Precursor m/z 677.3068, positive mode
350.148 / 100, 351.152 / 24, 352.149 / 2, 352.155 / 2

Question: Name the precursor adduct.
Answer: [2M+Na]+
Question: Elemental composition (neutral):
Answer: C18H21N3O3
Question: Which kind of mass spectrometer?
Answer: Bruker timsTOF Pro 2
Question: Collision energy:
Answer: 40 eV
Question: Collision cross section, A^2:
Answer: 244.1
